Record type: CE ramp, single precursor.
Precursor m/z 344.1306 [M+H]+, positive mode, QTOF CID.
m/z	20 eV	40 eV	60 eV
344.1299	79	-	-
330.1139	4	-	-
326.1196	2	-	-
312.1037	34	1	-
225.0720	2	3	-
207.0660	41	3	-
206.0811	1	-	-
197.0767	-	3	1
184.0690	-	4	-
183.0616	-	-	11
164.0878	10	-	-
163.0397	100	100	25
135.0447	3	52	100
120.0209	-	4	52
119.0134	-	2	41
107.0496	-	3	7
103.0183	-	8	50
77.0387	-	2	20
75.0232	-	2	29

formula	C19H18FNO4
smiles	COC(=O)c1cccc(C(=O)N2CCOC(c3ccccc3F)C2)c1
